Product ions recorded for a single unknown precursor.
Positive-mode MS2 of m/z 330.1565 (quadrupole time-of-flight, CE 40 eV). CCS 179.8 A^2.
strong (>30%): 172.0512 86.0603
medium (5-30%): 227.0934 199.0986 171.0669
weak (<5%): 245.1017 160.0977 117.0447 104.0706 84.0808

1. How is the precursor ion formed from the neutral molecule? [M+H]+
2. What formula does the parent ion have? C16H20N5O3+
3. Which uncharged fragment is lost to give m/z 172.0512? C7H14N2O2
4. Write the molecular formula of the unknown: C16H19N5O3
5. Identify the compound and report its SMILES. c1ccc(-n2ncc(C(=O)N3CC(OCC(=O)N(C)C)C3)n2)cc1
6. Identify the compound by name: N,N-dimethyl-2-{[1-(2-phenyl-2H-1,2,3-triazole-4-carbonyl)azetidin-3-yl]oxy}acetamide
